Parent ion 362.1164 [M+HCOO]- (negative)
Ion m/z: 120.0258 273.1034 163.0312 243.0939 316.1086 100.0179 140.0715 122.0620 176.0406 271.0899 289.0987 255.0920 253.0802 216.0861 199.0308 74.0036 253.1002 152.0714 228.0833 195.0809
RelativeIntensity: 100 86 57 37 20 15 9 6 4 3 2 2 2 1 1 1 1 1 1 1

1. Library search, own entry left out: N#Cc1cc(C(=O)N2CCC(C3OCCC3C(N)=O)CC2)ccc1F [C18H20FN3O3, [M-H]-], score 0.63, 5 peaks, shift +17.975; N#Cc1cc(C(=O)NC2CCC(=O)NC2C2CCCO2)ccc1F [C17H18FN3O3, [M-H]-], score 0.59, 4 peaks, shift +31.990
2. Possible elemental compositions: C9H16FN9OS (-0.2 ppm), C16H16FN3O3 (+2.0 ppm), C11H17ClFN7O (+4.7 ppm); 50 CHNOPSFCl formulas within 10 ppm
3. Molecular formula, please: C16H16FN3O3
4. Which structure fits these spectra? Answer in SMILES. N#Cc1cc(C(=O)N2CC3COCCC3(C(N)=O)C2)ccc1F
5. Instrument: Bruker timsTOF Pro 2
6. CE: 40 eV
7. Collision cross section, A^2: 179.6
